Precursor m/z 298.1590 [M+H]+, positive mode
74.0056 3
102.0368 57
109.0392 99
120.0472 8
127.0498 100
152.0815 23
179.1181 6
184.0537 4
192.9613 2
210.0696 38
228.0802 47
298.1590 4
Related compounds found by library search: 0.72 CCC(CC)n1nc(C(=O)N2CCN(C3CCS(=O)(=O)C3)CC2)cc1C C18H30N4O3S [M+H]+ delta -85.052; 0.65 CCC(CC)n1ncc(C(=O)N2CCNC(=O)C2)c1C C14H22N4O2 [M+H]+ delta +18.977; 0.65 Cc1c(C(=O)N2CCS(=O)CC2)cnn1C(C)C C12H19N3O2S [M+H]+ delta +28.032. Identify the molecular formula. C14H23N3O2S. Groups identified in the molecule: amide, pyrazole. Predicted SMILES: CCC(CC)n1nc(C)cc1C(=O)N1CC[S+]([O-])CC1. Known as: 4-[3-methyl-1-(pentan-3-yl)-1H-pyrazole-5-carbonyl]-1lambda4-thiomorpholin-1-one. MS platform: Orbitrap ID-X. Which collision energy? NCE 30%.
